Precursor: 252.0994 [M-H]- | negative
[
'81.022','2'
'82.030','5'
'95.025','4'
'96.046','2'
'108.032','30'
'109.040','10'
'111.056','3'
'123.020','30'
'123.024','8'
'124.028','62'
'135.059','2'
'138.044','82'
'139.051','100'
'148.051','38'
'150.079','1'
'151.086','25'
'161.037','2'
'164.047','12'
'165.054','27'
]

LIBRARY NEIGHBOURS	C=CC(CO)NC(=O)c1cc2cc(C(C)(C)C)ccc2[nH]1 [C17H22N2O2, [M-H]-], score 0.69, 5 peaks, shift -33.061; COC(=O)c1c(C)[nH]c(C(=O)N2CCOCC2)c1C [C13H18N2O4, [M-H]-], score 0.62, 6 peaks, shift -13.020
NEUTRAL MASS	253.1063
FORMULA	C11H15N3O4
PRECURSOR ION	C11H14N3O4-
GROUPS	carboxylic acid; amide
SMILES	CC(C)C(NC(=O)c1ccc(=O)n(C)n1)C(=O)O
INSTRUMENT	Bruker timsTOF Pro 2
COLLISION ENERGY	40 eV
CCS	162.4
